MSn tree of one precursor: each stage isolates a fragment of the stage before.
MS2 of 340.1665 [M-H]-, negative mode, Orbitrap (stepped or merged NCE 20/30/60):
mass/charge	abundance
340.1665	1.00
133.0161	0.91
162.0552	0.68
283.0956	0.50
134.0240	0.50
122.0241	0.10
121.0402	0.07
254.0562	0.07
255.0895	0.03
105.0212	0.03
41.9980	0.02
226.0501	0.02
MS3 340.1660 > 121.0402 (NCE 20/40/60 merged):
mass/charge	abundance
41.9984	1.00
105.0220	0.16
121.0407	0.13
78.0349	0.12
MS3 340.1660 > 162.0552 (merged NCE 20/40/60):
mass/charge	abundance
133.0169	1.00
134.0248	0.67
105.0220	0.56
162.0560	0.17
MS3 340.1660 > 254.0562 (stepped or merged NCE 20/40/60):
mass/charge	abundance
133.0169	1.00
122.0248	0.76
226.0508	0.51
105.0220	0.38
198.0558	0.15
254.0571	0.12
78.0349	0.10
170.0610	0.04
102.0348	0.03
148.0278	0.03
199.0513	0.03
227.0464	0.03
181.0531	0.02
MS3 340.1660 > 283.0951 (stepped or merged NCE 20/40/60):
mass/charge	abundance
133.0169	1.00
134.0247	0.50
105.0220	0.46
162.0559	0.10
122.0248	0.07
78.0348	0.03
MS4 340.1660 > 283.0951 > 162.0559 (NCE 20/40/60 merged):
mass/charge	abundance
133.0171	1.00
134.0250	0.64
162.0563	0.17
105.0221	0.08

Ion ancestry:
C19H22N3O3- -(C13H17NO2)-> C6H5N2O-
C19H22N3O3- -(C10H14N2O)-> C9H8NO2-
C19H22N3O3- -(C6H14)-> C13H8N3O3-
C19H22N3O3- -(C4H9)-> C15H13N3O3- -(C6H5N2O)-> C9H8NO2-
formula: C19H23N3O3
smiles: c1cc(C=NNC(=O)c2cccnc2)cc(OCC)c1OCCCC
name: N'-(4-butoxy-3-ethoxybenzylidene)nicotinohydrazide
